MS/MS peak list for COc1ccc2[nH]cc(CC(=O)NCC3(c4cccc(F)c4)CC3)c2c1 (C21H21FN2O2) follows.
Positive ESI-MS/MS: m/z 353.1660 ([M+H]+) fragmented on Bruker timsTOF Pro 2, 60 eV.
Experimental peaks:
* 83.030 | 5
* 89.039 | 4
* 90.047 | 5 C7H6+
* 101.039 | 10 C8H5+
* 109.045 | 70 C7H6F+
* 117.058 | 64 C8H7N+
* 121.045 | 13 C8H6F+
* 127.054 | 4 C10H7+
* 128.062 | 4 C10H8+
* 129.070 | 5 C10H9+
* 130.066 | 2
* 133.046 | 6 C9H6F+
* 134.053 | 11 C9H7F+
* 145.053 | 100 C9H7NO+
* 149.076 | 5 C10H10F+
* 160.076 | 87 C10H10NO+
